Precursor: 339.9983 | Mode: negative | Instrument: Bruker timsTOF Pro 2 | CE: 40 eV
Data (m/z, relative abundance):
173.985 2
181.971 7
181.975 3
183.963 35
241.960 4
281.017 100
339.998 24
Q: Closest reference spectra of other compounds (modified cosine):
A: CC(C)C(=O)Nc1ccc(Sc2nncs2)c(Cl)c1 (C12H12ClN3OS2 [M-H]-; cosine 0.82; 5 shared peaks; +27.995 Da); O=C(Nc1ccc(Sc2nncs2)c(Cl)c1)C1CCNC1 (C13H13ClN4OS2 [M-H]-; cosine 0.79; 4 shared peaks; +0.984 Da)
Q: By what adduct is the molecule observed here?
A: [M-H]-
Q: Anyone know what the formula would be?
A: C13H12ClN3O2S2
Q: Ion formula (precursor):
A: C13H11ClN3O2S2-
Q: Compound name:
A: N-[3-chloro-4-(1,3,4-thiadiazol-2-ylsulfanyl)phenyl]oxolane-2-carboxamide
Q: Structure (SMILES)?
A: O=C(Nc1ccc(Sc2nncs2)c(Cl)c1)C1CCCO1
